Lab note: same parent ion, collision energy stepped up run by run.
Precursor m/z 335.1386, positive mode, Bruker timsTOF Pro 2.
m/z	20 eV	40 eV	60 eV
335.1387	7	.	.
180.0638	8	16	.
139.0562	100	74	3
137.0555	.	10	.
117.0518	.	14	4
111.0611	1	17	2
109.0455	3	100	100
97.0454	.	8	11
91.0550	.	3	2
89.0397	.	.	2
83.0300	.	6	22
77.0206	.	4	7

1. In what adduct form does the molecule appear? [M+H]+
2. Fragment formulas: 180.0638 C7H9F3NO+; 117.0518 C6H7F2+
3. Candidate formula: C15H18F4N2O2
4. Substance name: (3R)-N-[(5-fluoro-2-methoxyphenyl)methyl]-3-(trifluoromethyl)piperidine-1-carboxamide
5. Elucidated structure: COc1ccc(F)cc1CNC(=O)N1CCCC(C(F)(F)F)C1
